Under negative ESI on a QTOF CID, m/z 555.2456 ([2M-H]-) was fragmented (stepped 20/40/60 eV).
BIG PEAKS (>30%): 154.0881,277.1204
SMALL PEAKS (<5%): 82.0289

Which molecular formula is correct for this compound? C14H18N2O4. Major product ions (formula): 277.1204 C14H17N2O4-; 154.0881 C8H12NO2-. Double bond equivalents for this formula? 7. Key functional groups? carboxylic acid, amide, piperidine. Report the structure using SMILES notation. Cc1cc(CC(=O)N2CCC3(CC2)CC3C(=O)O)no1. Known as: 6-[2-(5-methyl-1,2-oxazol-3-yl)acetyl]-6-azaspiro[2.5]octane-1-carboxylic acid.
